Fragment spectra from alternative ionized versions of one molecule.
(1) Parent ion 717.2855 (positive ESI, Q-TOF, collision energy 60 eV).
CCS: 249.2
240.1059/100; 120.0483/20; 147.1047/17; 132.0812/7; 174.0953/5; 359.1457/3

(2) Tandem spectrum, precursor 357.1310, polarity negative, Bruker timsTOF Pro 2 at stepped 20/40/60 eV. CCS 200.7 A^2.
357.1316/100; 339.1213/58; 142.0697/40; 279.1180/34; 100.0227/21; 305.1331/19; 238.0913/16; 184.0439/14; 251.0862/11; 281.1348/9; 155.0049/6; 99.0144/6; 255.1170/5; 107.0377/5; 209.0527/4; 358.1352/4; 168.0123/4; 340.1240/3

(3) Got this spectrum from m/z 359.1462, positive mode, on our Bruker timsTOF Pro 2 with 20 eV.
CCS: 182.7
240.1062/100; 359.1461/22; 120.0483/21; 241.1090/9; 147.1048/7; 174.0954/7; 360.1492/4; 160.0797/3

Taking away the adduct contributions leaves 358.1391 from 717.2855 as [2M+H]+; 358.1383 from 357.1310 as [M-H]-; 358.1389 from 359.1462 as [M+H]+.
{"formula": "C16H26N2O3S2", "fragments": "from the [2M+H]+ precursor, 240.1059 C12H18NO2S+; 174.0953 C8H16NOS+; 147.1047 C10H13N+; 120.0483 C4H10NOS+", "smiles": "CCS(=O)(=O)c1ccc(NCC(C)(C)N2CCS(=O)CC2)cc1", "name": "4-(1-{[4-(ethanesulfonyl)phenyl]amino}-2-methylpropan-2-yl)-1lambda4-thiomorpholin-1-one"}
